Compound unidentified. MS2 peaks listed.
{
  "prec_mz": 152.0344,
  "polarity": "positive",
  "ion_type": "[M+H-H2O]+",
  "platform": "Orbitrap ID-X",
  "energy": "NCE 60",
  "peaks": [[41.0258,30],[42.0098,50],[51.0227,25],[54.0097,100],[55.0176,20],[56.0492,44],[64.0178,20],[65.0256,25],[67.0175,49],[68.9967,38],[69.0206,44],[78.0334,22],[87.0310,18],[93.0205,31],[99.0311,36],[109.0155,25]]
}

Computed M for [M+H-H2O]+: 152.0344 + 17.0033 = 169.0377
Formula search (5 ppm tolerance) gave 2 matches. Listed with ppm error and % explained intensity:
C7H7NO4 +1.1 ppm, 100%
C5H9F2NOS +2.3 ppm, 21%
The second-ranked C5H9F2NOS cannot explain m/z 93.0205, whereas C7H7NO4 assigns it as C5H3NO+.
Most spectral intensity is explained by C7H7NO4; it sits at +1.1 ppm with RDBE 5.
With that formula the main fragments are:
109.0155 C5H3NO2+, loss of C2H3O
93.0205 C5H3NO+, loss of C2H3O2
78.0334 C5H4N+, loss of C2H2O3
65.0256 C4H3N+, loss of C3H3O3
64.0178 C4H2N+, loss of C3H4O3
Pieces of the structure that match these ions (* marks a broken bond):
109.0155 *Oc1cc[nH]c(=O)c1*
93.0205 *c1cc[nH]c(=O)c1*
It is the C7H7NO4 compound drawn as COc1cc[nH]c(=O)c1C(=O)O.
